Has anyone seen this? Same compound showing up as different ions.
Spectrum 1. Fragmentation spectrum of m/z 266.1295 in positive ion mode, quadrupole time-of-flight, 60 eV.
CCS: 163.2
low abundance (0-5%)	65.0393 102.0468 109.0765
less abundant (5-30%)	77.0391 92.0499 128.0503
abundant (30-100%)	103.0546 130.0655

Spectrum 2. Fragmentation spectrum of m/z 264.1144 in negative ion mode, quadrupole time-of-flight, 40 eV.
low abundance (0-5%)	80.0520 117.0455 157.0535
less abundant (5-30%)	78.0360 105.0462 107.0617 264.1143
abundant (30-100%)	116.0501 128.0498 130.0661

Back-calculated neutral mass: 265.1222 from 266.1295 as [M+H]+; 265.1217 from 264.1144 as [M-H]-.
{"formula": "C16H15N3O", "fragments": "from the [M-H]- precursor, 130.0661 C9H8N-; 128.0498 C9H6N-; 116.0501 C8H6N-; 105.0462 C6H5N2-; 78.0360 C5H4N-", "smiles": "c1ccc2[nH]cc(CC(=O)NCc3ccccn3)c2c1"}
